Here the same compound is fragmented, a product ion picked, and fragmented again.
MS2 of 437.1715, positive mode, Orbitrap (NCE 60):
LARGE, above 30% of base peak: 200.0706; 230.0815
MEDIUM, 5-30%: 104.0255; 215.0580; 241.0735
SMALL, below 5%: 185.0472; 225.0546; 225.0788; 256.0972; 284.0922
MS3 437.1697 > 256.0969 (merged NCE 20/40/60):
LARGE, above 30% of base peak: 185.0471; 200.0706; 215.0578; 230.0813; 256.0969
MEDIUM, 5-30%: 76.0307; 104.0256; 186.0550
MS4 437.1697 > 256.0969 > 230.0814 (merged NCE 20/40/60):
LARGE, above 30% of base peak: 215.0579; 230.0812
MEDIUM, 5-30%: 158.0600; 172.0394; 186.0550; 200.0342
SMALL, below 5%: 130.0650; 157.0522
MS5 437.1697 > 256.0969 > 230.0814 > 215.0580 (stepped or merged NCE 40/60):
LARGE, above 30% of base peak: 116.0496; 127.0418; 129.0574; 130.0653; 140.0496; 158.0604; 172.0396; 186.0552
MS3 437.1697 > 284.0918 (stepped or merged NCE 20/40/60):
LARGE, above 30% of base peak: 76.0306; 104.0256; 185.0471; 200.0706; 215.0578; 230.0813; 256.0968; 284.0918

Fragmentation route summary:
C24H25N2O6+ -(C9H11NO3)-> C15H14NO3+ -(C2H2)-> C13H12NO3+ -(CH3)-> C12H9NO3+
C24H25N2O6+ -(C8H11NO2)-> C16H14NO4+
Adduct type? [M+H]+. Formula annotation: C24H24N2O6. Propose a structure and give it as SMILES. COc1ccc(NC(=O)c2cccc(C(=O)Nc3ccc(OC)cc3OC)c2)c(OC)c1. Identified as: N~1~,N~3~-bis(2,4-dimethoxyphenyl)isophthalamide.
